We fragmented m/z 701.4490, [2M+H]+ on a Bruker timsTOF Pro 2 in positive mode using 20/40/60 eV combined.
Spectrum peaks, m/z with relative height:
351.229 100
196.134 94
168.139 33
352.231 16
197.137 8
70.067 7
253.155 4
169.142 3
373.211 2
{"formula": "C19H30N2O4", "groups": "carboxylic acid, amide, piperidine, pyrrolidine", "smiles": "CC(C)(C)CC(=O)N1CCCC1C(=O)N1CCC2(CC1)CC2C(=O)O", "name": "6-[1-(3,3-dimethylbutanoyl)pyrrolidine-2-carbonyl]-6-azaspiro[2.5]octane-1-carboxylic acid"}
